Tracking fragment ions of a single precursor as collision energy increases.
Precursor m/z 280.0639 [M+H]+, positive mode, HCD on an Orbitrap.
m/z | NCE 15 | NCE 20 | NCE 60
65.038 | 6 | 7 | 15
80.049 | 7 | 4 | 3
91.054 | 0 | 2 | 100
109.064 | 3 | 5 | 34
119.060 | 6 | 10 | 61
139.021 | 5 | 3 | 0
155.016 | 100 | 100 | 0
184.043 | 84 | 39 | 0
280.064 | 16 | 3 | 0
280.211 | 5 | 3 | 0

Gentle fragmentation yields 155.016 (C7H7O2S+) as the main ion, while stronger fragmentation makes 91.054 (C7H7+) the main ion.
Fragment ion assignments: 184.043 C8H10NO2S+; 155.016 C7H7O2S+; 91.054 C7H7+; 65.038 C5H5+. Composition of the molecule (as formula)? C13H13NO4S. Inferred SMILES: C#CC1CCN(S(=O)(=O)c2ccc(C)cc2)C(=O)O1.
